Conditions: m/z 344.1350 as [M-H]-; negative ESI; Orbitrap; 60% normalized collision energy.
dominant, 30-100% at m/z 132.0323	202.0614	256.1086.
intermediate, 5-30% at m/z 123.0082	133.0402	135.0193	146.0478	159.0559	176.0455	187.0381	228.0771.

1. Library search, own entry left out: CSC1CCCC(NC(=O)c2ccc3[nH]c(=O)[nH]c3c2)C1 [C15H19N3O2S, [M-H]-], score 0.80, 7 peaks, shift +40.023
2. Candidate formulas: C17H20FN5S (-0.2 ppm), C13H23ClF3N3O2 (-2.4 ppm), C16H19N5O4 (-4.1 ppm); 27 CHNOPSFCl formulas within 5 ppm
3. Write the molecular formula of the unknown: C16H19N5O4
4. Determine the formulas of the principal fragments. 187.0381 C9H5N3O2-; 123.0082 C6H3O3-
5. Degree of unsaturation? 10
6. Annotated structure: COc1ccc(C(=O)NC2CCC(C(=O)O)CC2)cc1-n1cnnn1
